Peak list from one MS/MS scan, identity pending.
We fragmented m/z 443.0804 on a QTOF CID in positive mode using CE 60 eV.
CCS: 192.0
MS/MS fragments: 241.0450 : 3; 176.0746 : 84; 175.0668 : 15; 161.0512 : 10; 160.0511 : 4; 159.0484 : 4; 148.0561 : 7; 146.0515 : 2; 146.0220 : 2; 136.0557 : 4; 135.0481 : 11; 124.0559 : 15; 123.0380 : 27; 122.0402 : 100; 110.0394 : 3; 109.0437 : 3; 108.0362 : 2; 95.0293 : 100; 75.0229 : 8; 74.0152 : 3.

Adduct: [M+H]+
Formula: C18H14F4N4O3S
Groups: amide, sulfonamide, benzene ring, pyrazole, aryl fluoride
Smiles: c1(NC(=O)CNS(=O)(=O)c2cnn(-c3ccc(F)cc3)c2C)ccc(F)c(F)c1F
